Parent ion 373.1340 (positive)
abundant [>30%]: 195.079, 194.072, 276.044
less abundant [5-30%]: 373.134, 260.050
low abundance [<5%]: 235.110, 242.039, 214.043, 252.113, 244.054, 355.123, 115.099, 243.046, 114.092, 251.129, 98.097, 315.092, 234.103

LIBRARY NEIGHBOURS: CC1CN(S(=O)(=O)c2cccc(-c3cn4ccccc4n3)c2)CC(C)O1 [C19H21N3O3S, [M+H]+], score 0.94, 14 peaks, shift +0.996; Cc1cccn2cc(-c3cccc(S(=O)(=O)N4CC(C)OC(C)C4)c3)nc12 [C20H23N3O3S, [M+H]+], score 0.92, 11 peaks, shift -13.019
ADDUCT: [M+H]+
NEUTRAL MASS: 372.1256
CANDIDATE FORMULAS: C18H20N4O3S (+3.0 ppm), C22H22ClFO2 (-6.8 ppm), C15H26F2O4S2 (+7.2 ppm), C12H25ClN4O5S (+8.9 ppm), C16H19F3N4OS (+9.6 ppm); 113 CHNOPSFCl formulas within 10 ppm
FORMULA: C18H20N4O3S
RDBE: 11
SMILES: CC1CN(S(=O)(=O)c2cccc(-c3cn4cccnc4n3)c2)CC(C)O1
INSTRUMENT: Bruker timsTOF Pro 2
COLLISION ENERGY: 40 eV
CCS: 197.5
